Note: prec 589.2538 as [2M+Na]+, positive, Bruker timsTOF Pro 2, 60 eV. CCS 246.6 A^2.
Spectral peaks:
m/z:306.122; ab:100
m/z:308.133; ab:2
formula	C16H17N3O2
fragments	306.122 C16H17N3NaO2+
